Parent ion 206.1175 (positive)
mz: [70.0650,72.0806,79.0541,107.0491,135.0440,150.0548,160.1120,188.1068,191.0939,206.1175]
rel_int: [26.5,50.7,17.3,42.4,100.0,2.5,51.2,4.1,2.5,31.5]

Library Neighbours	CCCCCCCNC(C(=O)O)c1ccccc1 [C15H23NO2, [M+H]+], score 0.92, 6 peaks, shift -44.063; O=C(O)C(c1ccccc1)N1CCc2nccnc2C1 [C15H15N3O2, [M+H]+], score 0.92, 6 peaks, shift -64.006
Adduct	[M+H]+
Neutral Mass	205.1103
Formula	C12H15NO2
Precursor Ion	C12H16NO2+
Neutral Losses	H2O (water) to 188.1068, CH2O2 (formic acid (or H2O + CO)) to 160.1120, C4H9N (pyrrolidine) to 135.0440
Diagnostic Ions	70.0650 = pyrrolinium (proline/pyrrolidine immonium)
Smiles	O=C(O)C(c1ccccc1)N1CCCC1
Instrument	Orbitrap ID-X
Collision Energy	NCE 30%
